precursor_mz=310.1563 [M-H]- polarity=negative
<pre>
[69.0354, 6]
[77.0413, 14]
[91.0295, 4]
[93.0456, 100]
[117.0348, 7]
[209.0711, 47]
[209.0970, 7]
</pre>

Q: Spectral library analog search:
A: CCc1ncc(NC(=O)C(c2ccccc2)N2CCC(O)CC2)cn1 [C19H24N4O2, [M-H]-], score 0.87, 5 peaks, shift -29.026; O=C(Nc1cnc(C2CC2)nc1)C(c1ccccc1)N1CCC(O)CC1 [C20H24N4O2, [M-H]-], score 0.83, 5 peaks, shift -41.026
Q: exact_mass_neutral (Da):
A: 311.1634
Q: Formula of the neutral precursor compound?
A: C18H21N3O2
Q: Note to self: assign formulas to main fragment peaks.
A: 209.0711 C13H9N2O-; 93.0456 C5H5N2-; 77.0413 C6H5-
Q: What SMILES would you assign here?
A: N(C(=O)C(c1ccccc1)N1CCC(O)CC1)c1cccnc1
Q: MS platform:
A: Bruker timsTOF Pro 2
Q: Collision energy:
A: 60 eV
Q: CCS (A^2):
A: 180.1
